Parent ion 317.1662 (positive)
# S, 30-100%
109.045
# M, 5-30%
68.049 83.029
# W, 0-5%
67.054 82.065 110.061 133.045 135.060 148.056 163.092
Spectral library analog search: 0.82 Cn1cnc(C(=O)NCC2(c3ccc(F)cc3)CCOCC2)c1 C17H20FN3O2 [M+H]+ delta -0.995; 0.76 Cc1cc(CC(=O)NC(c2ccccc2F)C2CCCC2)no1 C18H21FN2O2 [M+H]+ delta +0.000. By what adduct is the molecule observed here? [M+H]+. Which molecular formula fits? C18H21FN2O2. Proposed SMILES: Cc1noc(C)c1CNC(=O)C1(c2cccc(F)c2)CCCC1. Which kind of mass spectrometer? Bruker timsTOF Pro 2. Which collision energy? 60 eV. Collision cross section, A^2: 172.4.
